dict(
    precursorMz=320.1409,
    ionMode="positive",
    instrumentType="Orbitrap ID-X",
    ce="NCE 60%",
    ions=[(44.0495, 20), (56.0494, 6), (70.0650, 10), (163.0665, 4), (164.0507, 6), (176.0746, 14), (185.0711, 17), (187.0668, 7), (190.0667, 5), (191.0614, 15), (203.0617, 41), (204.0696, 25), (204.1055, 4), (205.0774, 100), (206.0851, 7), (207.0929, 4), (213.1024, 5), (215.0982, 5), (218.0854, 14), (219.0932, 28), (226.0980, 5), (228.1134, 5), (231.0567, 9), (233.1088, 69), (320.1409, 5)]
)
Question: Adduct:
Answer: [M+H]+
Question: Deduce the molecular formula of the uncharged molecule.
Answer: C16H18FN3O3
Question: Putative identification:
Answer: norfloxacin
Question: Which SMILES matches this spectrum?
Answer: CCn1cc(C(=O)O)c(=O)c2cc(F)c(N3CCNCC3)cc21
